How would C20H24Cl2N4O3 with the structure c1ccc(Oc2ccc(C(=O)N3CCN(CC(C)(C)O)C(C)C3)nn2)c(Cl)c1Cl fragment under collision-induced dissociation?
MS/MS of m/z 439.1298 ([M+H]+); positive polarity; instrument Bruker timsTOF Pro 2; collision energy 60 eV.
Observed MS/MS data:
strong (>30%): 132.961 160.956 182.977 238.974 240.994 265.989 266.979 310.015 350.046
medium (5-30%): 98.097 279.009 320.036
CCS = 194.3
